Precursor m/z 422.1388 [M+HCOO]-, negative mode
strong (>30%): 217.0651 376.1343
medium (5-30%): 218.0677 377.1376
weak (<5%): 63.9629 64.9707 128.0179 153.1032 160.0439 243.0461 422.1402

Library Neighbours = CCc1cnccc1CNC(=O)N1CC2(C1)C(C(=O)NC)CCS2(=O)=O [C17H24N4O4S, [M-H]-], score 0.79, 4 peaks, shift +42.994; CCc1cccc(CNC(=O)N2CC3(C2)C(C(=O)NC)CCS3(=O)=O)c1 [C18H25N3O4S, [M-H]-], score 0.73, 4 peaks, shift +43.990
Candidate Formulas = C18H23N3O4S (-0.9 ppm), C11H23F3N5O4P (-9.0 ppm), C13H23N5O6S (+9.8 ppm); 99 CHNOPSFCl formulas within 10 ppm
Formula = C18H23N3O4S
Precursor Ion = C19H24N3O6S-
Neutral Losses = CH2O2 (formic acid from the adduct) to 376.1343
Smiles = C1CS(=O)(=O)C2(CN(C(=O)NC3Cc4ccccc4C3)C2)C1C(=O)NC
Instrument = Bruker timsTOF Pro 2
Collision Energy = stepped 20/40/60 eV
Ccs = 197.6
